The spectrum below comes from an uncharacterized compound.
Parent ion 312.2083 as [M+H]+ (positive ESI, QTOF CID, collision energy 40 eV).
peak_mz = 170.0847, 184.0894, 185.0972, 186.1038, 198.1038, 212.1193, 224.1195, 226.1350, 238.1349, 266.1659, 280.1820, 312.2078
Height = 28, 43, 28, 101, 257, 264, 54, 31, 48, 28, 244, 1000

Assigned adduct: [M+H]+. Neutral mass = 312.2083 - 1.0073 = 311.2010 Da.
14 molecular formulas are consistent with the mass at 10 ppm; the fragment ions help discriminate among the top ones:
C19H25N3O +4.1 ppm, 100%
C9H23F2N9O +5.3 ppm, 68%
C11H29N5O3S +6.1 ppm, 82%
C12H22FN9 +9.0 ppm, 40%
Looks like C19H25N3O is the answer: fragments fit, +4.1 ppm, RDBE 9.
Given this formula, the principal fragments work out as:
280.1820 C18H22N3+, loss of methanol (CH4O)
224.1195 C14H14N3+, loss of C5H12O
212.1193 C13H14N3+, loss of C6H12O
198.1038 C12H12N3+, loss of C7H14O
186.1038 C11H12N3+, loss of C8H14O
Fragmentation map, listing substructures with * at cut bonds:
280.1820 *CC1CCCCN(c2ccnc(Cc3ccccc3)n2)C1
The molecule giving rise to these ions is COCC1CCCCN(c2ccnc(Cc3ccccc3)n2)C1 (C19H25N3O).
